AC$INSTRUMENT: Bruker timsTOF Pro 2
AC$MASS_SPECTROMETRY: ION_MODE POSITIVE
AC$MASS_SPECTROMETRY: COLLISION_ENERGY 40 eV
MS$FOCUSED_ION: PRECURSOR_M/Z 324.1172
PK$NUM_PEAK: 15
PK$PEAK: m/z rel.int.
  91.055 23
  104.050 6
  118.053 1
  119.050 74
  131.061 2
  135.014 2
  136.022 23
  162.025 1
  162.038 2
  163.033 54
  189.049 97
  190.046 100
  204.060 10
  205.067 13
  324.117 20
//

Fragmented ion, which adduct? [M+H]+
State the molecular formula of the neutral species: C18H17N3OS
Annotation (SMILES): Cc1cccc(C(=O)NC(C)c2nc(-c3cccnc3)cs2)c1
